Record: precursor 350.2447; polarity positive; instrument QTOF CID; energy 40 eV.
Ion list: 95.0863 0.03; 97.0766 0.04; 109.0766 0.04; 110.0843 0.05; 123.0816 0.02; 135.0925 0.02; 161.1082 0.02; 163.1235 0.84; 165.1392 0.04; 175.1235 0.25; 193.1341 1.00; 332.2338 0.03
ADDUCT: [M+H]+
NEUTRAL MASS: 349.2365
PRECURSOR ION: C19H32N3O3+
FORMULA: C19H31N3O3
NAME: N-[(1-ethyl-1H-imidazol-2-yl)(oxan-4-yl)methyl]-2-(1-hydroxycyclohexyl)acetamide
SMILES: CCn1ccnc1C(NC(=O)CC1(O)CCCCC1)C1CCOCC1
